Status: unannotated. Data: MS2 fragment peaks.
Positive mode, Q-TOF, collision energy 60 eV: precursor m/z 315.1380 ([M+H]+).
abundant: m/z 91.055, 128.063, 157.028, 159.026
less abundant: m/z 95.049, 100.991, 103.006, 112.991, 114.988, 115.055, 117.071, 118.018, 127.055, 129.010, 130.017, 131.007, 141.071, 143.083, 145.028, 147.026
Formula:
C17H19ClN4
Structure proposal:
Nc1ncnc(N2CC(c3ccccc3)C3(CCC3)C2)c1Cl
